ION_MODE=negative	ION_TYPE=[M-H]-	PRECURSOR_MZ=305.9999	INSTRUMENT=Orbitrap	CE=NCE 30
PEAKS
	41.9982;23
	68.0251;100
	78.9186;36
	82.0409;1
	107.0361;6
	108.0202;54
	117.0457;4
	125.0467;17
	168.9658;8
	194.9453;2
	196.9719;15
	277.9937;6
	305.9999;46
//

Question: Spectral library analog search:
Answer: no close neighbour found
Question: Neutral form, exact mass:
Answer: 307.0069
Question: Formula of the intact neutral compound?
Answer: C11H10BrN5O
Question: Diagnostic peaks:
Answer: 78.9186 = bromide, 41.9982 = cyanate
Question: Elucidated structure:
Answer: O=C(Cn1cncn1)NN=Cc1cccc(Br)c1
